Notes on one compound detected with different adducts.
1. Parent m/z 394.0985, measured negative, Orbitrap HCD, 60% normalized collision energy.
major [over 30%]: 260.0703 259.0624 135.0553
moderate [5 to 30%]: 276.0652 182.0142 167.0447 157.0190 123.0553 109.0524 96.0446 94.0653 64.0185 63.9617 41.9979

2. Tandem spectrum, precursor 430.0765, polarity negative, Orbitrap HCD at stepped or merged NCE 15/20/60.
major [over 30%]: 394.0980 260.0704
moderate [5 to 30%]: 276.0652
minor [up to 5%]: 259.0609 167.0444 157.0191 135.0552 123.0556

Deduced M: 395.1058 from 394.0985 as [M-H]-, 395.1071 from 430.0765 as [M+Cl]-.
FORMULA: C18H22ClN3O3S
FRAGMENTS: from the [M+Cl]- precursor, 394.0980 C18H21ClN3O3S-
SMILES: Cc1[nH]c(C(=O)NCc2ccccc2Cl)c(C)c1S(=O)(=O)N1CCCC1
NAME: N-[(2-CHLOROPHENYL)METHYL]-3,5-DIMETHYL-4-(PYRROLIDINE-1-SULFONYL)-1H-PYRROLE-2-CARBOXAMIDE
